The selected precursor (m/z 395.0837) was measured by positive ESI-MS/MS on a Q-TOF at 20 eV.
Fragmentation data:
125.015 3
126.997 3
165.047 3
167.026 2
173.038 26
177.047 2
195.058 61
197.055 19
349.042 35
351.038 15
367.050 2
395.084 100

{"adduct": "[M+H]+", "neutral_mass": "394.0754", "precursor_ion": "C18H20ClN2O4S+", "diagnostic_ions": "125.015 = chlorobenzyl", "formula": "C18H19ClN2O4S", "rdbe": "10", "groups": "ester, amide, benzene ring, thiazole, aryl chloride", "smiles": "CCOC(=O)c1csc(NC(=O)C2(c3ccc(Cl)cc3)CCOCC2)n1"}
